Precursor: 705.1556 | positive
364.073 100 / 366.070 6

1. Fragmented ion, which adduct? [2M+Na]+
2. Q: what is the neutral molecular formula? C17H15N3O3S
3. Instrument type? Bruker timsTOF Pro 2
4. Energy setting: 40 eV
5. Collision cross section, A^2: 243.9
